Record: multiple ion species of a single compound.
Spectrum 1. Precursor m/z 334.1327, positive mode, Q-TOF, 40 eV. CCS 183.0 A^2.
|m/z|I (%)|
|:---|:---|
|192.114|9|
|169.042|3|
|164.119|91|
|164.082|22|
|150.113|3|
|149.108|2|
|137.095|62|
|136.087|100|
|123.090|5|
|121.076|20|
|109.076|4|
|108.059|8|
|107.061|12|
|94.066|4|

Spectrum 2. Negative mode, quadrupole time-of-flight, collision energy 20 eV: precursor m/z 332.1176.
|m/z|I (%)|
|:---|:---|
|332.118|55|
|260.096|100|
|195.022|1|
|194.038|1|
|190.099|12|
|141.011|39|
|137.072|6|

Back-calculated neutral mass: 333.1254 from 334.1327 as [M+H]+, 333.1249 from 332.1176 as [M-H]-.
{"formula": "C17H20ClN3O2", "fragments": "from the [M-H]- precursor, 260.096 C14H15ClN3-, 190.099 C10H12N3O-, 141.011 C7H6ClO-", "smiles": "Cc1cc(OC(C)C(=O)Nc2c3c(nn2C)CCC3)ccc1Cl"}
